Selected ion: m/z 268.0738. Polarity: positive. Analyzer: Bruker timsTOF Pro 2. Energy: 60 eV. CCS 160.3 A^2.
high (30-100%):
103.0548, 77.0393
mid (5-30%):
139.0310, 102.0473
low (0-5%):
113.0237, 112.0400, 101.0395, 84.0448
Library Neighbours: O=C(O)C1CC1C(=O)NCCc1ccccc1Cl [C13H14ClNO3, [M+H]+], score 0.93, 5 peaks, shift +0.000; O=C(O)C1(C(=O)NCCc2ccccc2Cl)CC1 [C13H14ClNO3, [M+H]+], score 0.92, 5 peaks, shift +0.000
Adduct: [M+H]+
Neutral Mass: 267.0662
Formula: C13H14ClNO3
Fragments: 103.0548 C8H7+; 102.0473 C8H6+; 77.0393 C6H5+
Rdbe: 7
Smiles: CC(NC(=O)C1CC1C(=O)O)c1ccccc1Cl
Name: 2-{[1-(2-chlorophenyl)ethyl]carbamoyl}cyclopropane-1-carboxylic acid
